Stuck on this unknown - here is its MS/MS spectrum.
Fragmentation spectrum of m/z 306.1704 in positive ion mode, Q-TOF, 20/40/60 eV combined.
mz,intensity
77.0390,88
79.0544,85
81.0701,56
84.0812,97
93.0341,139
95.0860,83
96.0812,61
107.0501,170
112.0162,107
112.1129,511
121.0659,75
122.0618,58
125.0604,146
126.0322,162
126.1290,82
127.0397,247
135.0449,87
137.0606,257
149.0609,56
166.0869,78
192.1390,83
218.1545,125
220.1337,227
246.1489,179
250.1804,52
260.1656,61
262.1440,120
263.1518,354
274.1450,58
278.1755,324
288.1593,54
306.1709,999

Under [M+H]+, neutral M equals 306.1704 - 1.0073 = 305.1631 Da.
Candidates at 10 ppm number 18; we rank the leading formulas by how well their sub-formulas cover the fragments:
C17H23NO4 +1.4 ppm, 100%
C11H24N5O3P +4.7 ppm, 97%
C10H20FN7O3 +6.4 ppm, 97%
Formula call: C17H23NO4 | +1.4 ppm | RDBE 7
Assigned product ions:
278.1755 C16H24NO3+, loss of carbon monoxide (CO)
263.1518 C15H21NO3+, loss of C2H3O
246.1489 C15H20NO2+, loss of C2H4O2
220.1337 C13H18NO2+, loss of C4H6O2
127.0397 C6H7O3+, loss of C11H17NO
112.1129 C7H14N+, loss of C10H10O4
107.0501 C7H7O+, loss of C10H17NO3
The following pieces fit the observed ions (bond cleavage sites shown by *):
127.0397 *c1cc(=O)c(OC)co1
112.1129 *C1N(*)CCCC1(C)C
Spectrum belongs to 2-[3,3-dimethyl-2-(prop-2-en-1-yl)piperidine-1-carbonyl]-5-methoxy-4H-pyran-4-one (C17H23NO4); structure given as C=CCC1N(C(=O)c2cc(=O)c(OC)co2)CCCC1(C)C.
